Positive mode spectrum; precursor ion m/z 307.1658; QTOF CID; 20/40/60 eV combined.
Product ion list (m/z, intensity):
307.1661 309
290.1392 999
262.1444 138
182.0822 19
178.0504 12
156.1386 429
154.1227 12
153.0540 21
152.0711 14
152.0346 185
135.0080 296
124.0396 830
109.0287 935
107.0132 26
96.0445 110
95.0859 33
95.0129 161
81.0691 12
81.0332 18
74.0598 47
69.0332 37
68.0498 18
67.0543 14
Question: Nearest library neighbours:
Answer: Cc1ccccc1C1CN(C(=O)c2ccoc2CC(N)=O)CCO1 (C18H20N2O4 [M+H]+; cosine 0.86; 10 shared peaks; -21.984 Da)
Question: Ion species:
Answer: [M+H]+
Question: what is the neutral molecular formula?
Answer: C16H22N2O4
Question: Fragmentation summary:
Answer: 290.1392 C16H20NO4+; 262.1444 C15H20NO3+; 156.1386 C9H18NO+; 152.0346 C7H6NO3+; 135.0080 C7H3O3+; 124.0396 C6H6NO2+; 109.0287 C6H5O2+; 95.0129 C5H3O2+
Question: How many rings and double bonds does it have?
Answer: 7
Question: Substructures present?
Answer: amide, furan
Question: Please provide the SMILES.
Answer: NC(=O)Cc1occc1C(=O)N1CCOCC(C2CCC2)C1
